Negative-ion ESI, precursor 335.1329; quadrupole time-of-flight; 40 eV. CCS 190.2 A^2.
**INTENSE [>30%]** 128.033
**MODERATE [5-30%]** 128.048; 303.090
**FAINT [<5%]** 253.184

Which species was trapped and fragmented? [M-H]-. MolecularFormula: C16H18F2N4O2. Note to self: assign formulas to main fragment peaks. 128.033 C6H4F2N-. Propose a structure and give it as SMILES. Cc1noc(CN2CCCCC2C(=O)Nc2cc(F)cc(F)c2)n1.
